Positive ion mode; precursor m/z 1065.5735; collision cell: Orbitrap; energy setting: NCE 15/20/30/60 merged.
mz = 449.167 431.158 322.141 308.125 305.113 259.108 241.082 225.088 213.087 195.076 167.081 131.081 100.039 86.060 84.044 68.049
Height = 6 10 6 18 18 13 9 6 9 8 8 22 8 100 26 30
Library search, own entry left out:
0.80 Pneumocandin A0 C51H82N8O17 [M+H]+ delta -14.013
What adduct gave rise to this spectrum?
[M+H]+
Mass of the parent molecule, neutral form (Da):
1064.5641
Which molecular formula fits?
C50H80N8O17
Proposed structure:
CCC(C)CC(C)CCCCCCCCC(=O)NC1CC(O)C(O)NC(=O)C2C(O)CCN2C(=O)C(C(O)CC(N)=O)NC(=O)C(C(O)C(O)c2ccc(O)cc2)NC(=O)C2CC(O)CN2C(=O)C(C(C)O)NC1=O
What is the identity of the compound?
Pneumocandin B0
